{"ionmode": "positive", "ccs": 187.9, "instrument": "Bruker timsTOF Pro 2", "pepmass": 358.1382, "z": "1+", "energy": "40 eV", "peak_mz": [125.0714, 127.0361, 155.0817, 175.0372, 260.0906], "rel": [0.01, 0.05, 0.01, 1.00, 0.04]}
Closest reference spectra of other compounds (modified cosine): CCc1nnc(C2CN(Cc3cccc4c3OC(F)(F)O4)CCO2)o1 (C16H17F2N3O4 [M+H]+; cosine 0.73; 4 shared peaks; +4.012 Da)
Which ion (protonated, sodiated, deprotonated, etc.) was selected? [M+H]+
Neutral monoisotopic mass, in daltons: 357.1300
Q: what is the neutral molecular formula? C16H18F3N3O3
Label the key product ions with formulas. 260.0906 C12H13F3NO2+, 175.0372 C8H6F3O+
Elucidated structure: CCc1nnc(C2CN(Cc3cc(O)cc(C(F)(F)F)c3)CCO2)o1
